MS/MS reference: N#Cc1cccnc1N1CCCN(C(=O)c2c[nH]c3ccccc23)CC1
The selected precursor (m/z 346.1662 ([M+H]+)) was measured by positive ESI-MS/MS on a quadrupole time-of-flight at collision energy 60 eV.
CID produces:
s [>30%]: 116.050 [C8H6N+], 132.056 [C7H6N3+], 144.045 [C9H6NO+]
m [5-30%]: 89.040, 105.046 [C6H5N2+], 146.072 [C8H8N3+], 160.088 [C9H10N3+]
Collision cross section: 181.2
